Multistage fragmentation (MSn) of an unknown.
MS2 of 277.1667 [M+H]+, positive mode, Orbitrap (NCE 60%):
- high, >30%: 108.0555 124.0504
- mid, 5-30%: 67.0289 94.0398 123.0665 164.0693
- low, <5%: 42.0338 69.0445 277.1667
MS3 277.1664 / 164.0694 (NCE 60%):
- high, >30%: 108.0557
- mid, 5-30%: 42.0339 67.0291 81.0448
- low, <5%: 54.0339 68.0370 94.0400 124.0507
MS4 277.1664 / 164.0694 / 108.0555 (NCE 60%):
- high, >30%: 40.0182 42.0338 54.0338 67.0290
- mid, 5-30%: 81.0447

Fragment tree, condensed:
C14H21N4O2+, minus C7H13O gives C7H8N4O+
formula: C14H20N4O2
smiles: CCC1CC(Cc2nc(-c3cncn3C)no2)CCO1
